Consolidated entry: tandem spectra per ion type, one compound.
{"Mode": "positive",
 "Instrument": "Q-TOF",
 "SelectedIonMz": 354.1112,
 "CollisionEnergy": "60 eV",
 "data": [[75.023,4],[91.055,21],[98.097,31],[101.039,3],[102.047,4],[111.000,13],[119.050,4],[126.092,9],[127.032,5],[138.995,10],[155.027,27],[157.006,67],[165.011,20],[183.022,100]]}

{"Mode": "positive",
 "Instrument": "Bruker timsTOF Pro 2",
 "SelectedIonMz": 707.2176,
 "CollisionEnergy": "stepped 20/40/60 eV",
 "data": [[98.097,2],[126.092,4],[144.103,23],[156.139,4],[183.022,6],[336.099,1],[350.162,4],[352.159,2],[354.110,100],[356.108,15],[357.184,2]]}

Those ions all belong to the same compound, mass 353.1039 from 354.1112 as [M+H]+, 353.1052 from 707.2176 as [2M+H]+.
Neutral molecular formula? C17H20ClNO5
Can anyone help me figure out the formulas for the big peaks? from the [2M+H]+ precursor, 354.110 C17H21ClNO5+; 183.022 C9H8ClO2+; 144.103 C7H14NO2+; 126.092 C7H12NO+
Report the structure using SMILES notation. CC1CCC(C(=O)O)CN1C(=O)Cc1cc(Cl)c2c(c1)OCCO2
